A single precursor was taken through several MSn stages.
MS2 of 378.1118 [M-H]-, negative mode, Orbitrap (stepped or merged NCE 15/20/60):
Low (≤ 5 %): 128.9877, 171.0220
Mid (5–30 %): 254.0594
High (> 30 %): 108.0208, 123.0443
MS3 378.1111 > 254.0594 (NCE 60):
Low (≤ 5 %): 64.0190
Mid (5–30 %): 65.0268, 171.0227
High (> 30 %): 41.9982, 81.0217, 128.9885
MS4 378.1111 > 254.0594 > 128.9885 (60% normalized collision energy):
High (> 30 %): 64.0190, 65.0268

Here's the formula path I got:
C17H20N3O5S- -(C7H8O2)-> C10H12N3O3S- -(C6H9N2O)-> C4H3NO2S-
FORMULA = C17H21N3O5S
SMILES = COc1ccccc1OCCNS(=O)(=O)c1cc2n(c1)CCCNC2=O
